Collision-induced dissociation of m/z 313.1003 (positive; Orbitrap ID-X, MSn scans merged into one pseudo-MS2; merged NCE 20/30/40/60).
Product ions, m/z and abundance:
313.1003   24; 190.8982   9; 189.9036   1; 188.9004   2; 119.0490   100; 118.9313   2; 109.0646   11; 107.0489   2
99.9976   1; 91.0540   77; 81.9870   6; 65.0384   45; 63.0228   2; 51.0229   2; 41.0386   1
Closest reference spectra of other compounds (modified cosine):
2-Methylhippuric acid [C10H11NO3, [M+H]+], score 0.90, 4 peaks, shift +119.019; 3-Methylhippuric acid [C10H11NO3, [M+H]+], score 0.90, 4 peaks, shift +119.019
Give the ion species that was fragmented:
[M+H]+
Suggest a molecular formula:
C17H16N2O2S
Q: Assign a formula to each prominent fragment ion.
119.0490 C8H7O+, 91.0540 C7H7+
Q: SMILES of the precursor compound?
CCOc1ccc2nc(NC(=O)c3ccccc3C)sc2c1
